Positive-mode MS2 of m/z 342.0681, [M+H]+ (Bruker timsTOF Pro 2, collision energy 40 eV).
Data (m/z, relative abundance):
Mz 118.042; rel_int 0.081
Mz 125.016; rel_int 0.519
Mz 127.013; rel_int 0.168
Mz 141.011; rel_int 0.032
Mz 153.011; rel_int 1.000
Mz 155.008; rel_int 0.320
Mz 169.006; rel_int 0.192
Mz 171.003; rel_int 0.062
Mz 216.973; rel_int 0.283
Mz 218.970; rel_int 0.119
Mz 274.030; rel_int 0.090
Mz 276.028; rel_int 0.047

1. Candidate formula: C14H16ClN3O3S
2. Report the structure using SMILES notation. CN(CCn1cccn1)S(=O)(=O)c1cc(Cl)cc2c1OCC2
